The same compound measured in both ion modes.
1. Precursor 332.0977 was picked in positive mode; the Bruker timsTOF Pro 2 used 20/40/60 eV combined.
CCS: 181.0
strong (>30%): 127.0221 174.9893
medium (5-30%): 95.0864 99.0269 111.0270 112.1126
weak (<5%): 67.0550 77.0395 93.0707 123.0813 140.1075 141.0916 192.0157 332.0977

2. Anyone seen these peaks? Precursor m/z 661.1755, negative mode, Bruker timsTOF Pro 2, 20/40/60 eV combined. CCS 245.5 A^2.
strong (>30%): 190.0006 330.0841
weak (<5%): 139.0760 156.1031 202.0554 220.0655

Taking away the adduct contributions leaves 331.0904 from 332.0977 as [M+H]+; 331.0914 from 661.1755 as [2M-H]-.
Write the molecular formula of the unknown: C14H21NO4S2
Major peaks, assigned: from the [2M-H]- precursor, 330.0841 C14H20NO4S2-, 190.0006 C6H8NO2S2-, 156.1031 C8H14NO2-
Please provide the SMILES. Cc1cc(S(=O)(=O)NCC2CCC(C(=O)O)CC2)sc1C
